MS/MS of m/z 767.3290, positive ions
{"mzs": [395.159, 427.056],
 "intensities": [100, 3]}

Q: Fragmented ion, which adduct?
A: [2M+Na]+
Q: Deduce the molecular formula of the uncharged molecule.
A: C20H24N2O5
Q: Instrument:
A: Bruker timsTOF Pro 2
Q: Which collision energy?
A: 40 eV
Q: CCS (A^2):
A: 257.1
